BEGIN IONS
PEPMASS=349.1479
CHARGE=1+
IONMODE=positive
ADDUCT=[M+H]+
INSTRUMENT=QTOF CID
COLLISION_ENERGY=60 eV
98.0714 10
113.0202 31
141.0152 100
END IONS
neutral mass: 348.1398
formula: C17H18F2N4O2
groups: amide, benzene ring, piperidine, pyrazole, aryl fluoride
smiles: Cn1ccc(NC(=O)C2CCN(C(=O)c3ccc(F)cc3F)CC2)n1
